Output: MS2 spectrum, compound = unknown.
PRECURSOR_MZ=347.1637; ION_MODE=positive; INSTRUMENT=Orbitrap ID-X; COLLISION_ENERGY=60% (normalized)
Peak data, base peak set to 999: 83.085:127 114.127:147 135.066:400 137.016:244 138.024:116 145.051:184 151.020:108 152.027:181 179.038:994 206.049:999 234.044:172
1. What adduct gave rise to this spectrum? [M+H]+
2. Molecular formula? C16H22N6OS
3. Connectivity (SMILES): CN(C1CCCCC1)C(c1cnn(C)c1)c1sc2ncnn2c1O
4. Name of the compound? 5-[[cyclohexyl(methyl)amino](1-methyl-1H-pyrazol-4-yl)methyl][1,3]thiazolo[3,2-b][1,2,4]triazol-6-ol
